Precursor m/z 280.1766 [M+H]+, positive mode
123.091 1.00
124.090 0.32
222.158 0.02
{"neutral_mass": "279.1695", "candidate_formulas": "C13H21N5O2 (-0.7 ppm), C13H29NOS2 (+1.0 ppm), C10H22FN5O3 (-4.8 ppm), C12H26ClN3O2 (-7.3 ppm), C13H26FNO2S (+8.9 ppm); 9 CHNOPSFCl formulas within 10 ppm", "formula": "C13H21N5O2", "fragments": "123.091 C7H11N2+", "smiles": "c1(C)c(CNC(=O)CN2CCNCC2=O)c(C)nn1C", "instrument": "Bruker timsTOF Pro 2", "collision_energy": "40 eV", "ccs": "188.3"}
